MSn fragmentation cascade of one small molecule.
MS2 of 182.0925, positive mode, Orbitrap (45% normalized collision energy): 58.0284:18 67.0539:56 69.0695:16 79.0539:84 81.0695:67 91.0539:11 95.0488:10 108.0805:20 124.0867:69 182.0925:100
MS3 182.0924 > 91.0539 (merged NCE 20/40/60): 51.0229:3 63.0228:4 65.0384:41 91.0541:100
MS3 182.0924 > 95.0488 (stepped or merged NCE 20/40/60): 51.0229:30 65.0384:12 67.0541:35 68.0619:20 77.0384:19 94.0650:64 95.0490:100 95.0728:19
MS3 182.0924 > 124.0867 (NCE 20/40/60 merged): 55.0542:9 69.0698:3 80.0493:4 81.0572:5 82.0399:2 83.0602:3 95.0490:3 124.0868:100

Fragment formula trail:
C8H12N3O2+ -(C2H2O2)-> C6H10N3+
The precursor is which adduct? [M+H]+
Which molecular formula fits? C8H11N3O2
Identify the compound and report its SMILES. n1(CC(=O)O)nnc2c1CCCC2
